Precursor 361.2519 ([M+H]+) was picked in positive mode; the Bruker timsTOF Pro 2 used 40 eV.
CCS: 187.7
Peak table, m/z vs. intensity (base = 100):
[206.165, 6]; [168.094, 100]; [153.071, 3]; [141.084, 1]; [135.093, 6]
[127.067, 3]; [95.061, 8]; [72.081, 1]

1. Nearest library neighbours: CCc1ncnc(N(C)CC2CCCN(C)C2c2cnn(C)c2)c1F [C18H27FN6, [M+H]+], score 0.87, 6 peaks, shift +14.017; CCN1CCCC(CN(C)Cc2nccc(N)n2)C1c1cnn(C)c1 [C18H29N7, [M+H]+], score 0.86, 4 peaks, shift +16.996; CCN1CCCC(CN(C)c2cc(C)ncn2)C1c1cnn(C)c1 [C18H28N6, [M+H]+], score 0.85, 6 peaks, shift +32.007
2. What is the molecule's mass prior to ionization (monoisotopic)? 360.2438
3. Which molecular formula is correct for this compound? C19H29FN6
4. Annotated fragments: 206.165 C12H20N3+, 168.094 C8H11FN3+, 135.093 C8H11N2+, 95.061 C5H7N2+
5. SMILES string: CCc1ncnc(N(C)CC2CCCN(CC)C2c2cnn(C)c2)c1F
